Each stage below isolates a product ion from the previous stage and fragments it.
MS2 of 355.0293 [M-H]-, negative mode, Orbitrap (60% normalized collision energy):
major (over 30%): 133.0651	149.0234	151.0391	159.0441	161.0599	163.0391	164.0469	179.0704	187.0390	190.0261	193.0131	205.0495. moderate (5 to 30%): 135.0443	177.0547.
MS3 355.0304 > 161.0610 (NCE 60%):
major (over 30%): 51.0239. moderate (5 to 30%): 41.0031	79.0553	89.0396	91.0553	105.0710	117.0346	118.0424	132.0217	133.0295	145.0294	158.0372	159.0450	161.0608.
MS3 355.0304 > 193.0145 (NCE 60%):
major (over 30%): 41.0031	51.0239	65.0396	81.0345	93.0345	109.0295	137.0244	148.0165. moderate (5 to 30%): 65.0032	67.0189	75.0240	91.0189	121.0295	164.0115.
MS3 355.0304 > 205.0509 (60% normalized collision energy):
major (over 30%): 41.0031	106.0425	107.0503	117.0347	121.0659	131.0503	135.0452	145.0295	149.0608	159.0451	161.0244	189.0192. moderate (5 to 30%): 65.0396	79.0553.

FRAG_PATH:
C14H11O11- -(C5H6O6)-> C9H5O5-
Suggest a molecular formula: C14H12O11
Candidate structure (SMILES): O=C(O)CC(C(=O)O)C1c2c(cc(O)c(O)c2O)C(=O)OC1C(=O)O
What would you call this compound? (2R)-2-[(3S)-3-carboxy-5,6,7-trihydroxy-1-oxo-3,4-dihydro-1H-2-benzopyran-4-yl]butanedioic acid
